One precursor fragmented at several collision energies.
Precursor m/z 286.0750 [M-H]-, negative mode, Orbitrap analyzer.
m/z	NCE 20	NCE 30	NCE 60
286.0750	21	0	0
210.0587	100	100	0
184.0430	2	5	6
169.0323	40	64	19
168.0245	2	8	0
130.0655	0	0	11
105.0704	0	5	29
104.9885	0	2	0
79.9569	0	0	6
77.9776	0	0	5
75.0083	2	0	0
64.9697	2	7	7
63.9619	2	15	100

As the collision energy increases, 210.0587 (C10H12NO2S-) gives way to 63.9619 (O2S-) as the dominant ion.
Question: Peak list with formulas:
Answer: 210.0587 C10H12NO2S-, 169.0323 C8H9O2S-, 105.0704 C8H9-, 63.9619 O2S-
Question: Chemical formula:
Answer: C12H17NO5S
Question: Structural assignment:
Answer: COCC(NS(=O)(=O)c1ccc(C)cc1C)C(=O)O
